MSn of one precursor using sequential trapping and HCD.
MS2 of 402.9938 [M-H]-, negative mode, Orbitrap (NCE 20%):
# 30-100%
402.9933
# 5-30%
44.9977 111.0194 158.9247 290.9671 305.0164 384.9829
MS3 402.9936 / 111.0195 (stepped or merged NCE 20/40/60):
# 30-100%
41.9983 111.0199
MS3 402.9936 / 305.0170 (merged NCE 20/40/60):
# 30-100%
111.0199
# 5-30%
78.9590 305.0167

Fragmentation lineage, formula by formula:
C9H13N2O12P2-, minus C5H10O10P2 gives C4H3N2O2-
C9H13N2O12P2-, minus H3O4P gives C9H10N2O8P-
MolecularFormula: C9H14N2O12P2. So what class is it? Nucleosides, nucleotides, and analogues > Pyrimidine nucleotides > Pyrimidine ribonucleotides. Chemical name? UDP. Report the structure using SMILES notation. O=c1ccn(C2OC(COP(=O)(O)OP(=O)(O)O)C(O)C2O)c(=O)[nH]1.
